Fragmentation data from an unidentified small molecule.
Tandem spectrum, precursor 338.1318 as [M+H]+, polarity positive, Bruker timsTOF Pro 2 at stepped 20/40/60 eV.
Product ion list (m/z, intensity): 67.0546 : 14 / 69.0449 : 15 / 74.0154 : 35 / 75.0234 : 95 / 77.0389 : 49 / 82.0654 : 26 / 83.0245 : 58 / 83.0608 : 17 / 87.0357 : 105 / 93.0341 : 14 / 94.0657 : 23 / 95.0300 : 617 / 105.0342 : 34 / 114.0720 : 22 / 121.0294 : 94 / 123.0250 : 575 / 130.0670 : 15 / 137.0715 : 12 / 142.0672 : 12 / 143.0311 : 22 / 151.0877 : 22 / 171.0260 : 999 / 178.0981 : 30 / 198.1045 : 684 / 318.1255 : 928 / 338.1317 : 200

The [M+H]+ assignment implies a neutral mass of 338.1318 - 1.0073 = 337.1245 Da.
Filtering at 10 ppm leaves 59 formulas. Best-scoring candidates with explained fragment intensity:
C9H17F2N9OS +0.1 ppm, 100%
C13H18F3N3O4 -1.2 ppm, 100%
C16H17F2N3O3 +2.2 ppm, 100%
C12H16FN9S +3.5 ppm, 100%
C19H16FN3O2 +5.5 ppm, 100%
Equally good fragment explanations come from C16H17F2N3O3 and C13H18F3N3O4. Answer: C16H17F2N3O3, with +2.2 ppm error and RDBE 9.
Working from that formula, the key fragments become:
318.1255 C16H17FN3O3+, loss of hydrogen fluoride (FH)
171.0260 C8H5F2O2+, loss of C8H13N3O
83.0245 C3H3N2O+, loss of C13H15F2NO2
77.0389 C6H5+, loss of C10H13F2N3O3; phenyl
75.0234 C6H3+, loss of C10H15F2N3O3
Hence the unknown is Cc1noc(C2CCN(C(=O)c3ccccc3OC(F)F)CC2)n1, corresponding to C16H17F2N3O3.
